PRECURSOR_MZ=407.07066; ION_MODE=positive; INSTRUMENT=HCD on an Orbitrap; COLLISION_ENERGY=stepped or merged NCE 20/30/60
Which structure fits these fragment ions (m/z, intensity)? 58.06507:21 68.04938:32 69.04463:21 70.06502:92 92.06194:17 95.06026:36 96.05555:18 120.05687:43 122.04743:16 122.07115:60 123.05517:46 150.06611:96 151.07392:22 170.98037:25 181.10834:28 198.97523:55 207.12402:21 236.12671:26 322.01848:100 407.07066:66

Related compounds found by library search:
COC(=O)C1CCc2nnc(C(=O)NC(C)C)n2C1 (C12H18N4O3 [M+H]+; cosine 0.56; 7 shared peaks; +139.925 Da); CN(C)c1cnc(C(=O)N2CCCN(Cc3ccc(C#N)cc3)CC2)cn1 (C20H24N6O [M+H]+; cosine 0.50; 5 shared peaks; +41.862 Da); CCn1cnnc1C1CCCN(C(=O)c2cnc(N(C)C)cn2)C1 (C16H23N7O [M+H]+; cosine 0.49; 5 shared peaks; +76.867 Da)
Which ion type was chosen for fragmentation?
[M+H]+
Monoisotopic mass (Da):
406.0641
What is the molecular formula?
C17H19BrN4O3
Can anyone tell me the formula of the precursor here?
C17H20BrN4O3+
Major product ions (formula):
322.01848 C13H13BrN3O2+; 198.97523 C8H8BrO+; 150.06611 C7H8N3O+; 123.05517 C6H7N2O+; 122.07115 C6H8N3+; 120.05687 C8H8O+; 70.06502 C4H8N+; 68.04938 C4H6N+
Lost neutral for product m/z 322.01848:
C4H7NO
IHD?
10
Structural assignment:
CC(Oc1ccc(Br)cc1)C(=O)Nc1cnn(CC(=O)NC2CC2)c1
